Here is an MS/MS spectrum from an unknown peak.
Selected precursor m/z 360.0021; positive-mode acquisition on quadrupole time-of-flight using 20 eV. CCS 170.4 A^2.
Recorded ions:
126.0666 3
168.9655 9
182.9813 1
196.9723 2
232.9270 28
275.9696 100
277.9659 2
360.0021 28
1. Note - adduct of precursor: [M+H]+
2. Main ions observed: 275.9696 C9H11BrNO2S+; 232.9270 C7H6BrO2S+; 168.9655 C7H6Br+
3. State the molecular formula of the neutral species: C12H14BrN3O3S
4. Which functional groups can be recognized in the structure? sulfonamide, benzene ring, aryl bromide
5. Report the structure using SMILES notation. Cc1noc(CN(C)S(=O)(=O)c2cc(Br)ccc2C)n1
